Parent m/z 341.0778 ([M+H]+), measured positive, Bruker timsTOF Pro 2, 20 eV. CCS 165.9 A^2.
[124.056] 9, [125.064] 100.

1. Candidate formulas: C13H9ClN10 (+1.5 ppm), C14H19ClF2O3S (-1.8 ppm), C15H14F2N2O3S (+3.5 ppm), C12H19Cl2FN4S (+4.0 ppm), C10H15ClF2N6OS (+6.1 ppm); 115 CHNOPSFCl formulas within 10 ppm
2. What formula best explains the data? C15H14F2N2O3S
3. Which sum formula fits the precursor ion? C15H15F2N2O3S+
4. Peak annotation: 124.056 C7H7FN+
5. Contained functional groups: amide, aniline nitrogen, sulfonamide, benzene ring, aryl fluoride
6. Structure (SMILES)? CC(=O)Nc1cc(S(=O)(=O)N(C)c2ccccc2F)ccc1F
